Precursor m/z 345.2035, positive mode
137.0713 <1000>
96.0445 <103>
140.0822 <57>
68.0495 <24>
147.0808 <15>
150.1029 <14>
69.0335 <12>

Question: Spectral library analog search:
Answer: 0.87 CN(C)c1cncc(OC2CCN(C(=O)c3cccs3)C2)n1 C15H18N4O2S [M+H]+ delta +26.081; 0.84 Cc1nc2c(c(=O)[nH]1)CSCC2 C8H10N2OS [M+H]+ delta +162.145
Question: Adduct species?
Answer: [M+H]+
Question: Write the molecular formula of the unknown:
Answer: C17H24N6O2
Question: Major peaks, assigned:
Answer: 140.0822 C6H10N3O+, 137.0713 C7H9N2O+, 96.0445 C5H6NO+
Question: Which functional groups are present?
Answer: amide; pyrrolidine; pyrazole
Question: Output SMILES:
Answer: Cc1nn(C)c(C)c1C(=O)N1CCC(Oc2ccc(N(C)C)nn2)C1
Question: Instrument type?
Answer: Orbitrap ID-X
Question: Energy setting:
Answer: NCE 60%
